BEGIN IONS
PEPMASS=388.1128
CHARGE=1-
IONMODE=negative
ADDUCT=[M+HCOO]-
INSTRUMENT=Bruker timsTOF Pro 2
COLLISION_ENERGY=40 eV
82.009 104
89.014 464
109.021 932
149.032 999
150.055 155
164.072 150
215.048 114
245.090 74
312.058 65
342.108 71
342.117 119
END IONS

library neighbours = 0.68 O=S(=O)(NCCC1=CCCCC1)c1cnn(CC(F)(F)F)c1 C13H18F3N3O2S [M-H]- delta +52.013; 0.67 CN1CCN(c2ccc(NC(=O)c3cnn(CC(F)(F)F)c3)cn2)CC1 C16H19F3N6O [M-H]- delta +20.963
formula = C15H16F3N3O3
precursor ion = C16H17F3N3O5-
fragments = 149.032 C5H4F3N2-; 109.021 C5H2FN2-; 89.014 C5HN2-
rdbe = 8
smiles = COc1ccc(CNC(=O)c2cnn(CC(F)(F)F)c2)cc1OC
